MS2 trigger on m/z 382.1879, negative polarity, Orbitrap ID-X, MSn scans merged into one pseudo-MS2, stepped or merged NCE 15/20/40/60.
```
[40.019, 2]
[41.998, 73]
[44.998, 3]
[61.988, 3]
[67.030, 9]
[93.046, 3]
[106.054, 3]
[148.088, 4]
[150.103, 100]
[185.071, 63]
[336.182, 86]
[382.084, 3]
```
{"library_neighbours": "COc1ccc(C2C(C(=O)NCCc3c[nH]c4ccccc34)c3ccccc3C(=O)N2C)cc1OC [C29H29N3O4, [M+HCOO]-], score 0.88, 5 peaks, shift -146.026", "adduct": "[M+HCOO]-", "formula": "C19H23N5O", "neutral_losses": "CH2O2 (formic acid from the adduct) to 336.182", "diagnostic_ions": "41.998 = cyanate", "smiles": "O=C(NCCc1c[nH]c2ccccc12)N1CCCCC1c1ncc[nH]1"}
